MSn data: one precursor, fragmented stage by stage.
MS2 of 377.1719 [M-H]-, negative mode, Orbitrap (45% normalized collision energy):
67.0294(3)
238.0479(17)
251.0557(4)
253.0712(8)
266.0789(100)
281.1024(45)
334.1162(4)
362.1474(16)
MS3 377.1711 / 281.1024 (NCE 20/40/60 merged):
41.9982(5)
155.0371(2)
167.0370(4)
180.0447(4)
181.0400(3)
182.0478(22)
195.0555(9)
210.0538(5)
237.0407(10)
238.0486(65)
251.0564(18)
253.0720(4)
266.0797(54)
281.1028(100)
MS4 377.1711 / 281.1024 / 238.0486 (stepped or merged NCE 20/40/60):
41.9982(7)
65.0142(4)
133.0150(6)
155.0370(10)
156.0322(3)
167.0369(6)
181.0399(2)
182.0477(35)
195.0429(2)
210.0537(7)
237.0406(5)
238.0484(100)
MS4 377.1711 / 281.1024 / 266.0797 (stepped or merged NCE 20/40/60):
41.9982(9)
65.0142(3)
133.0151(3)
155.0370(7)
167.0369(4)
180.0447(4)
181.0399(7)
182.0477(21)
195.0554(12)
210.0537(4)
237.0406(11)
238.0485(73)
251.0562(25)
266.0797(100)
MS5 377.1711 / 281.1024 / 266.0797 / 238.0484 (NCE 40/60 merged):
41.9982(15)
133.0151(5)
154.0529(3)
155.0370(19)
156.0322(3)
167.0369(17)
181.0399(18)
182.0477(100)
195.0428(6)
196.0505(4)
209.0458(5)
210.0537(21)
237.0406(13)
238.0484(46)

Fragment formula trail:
C20H21N6O2-, minus C5H8N2 gives C15H13N4O2-, minus C3H7 gives C12H6N4O2-
C20H21N6O2-, minus C5H8N2 gives C15H13N4O2-, minus CH3 gives C14H10N4O2-, minus C2H4 gives C12H6N4O2-
Formula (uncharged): C20H22N6O2
Structure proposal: CCn1nccc1C(=O)Nc1cc(-c2cc3c(OC)cccc3n2CC)[nH]n1
Title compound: 1-ethyl-N-[3-(1-ethyl-4-methoxy-1H-indol-2-yl)-1H-pyrazol-5-yl]-1H-pyrazole-5-carboxamide
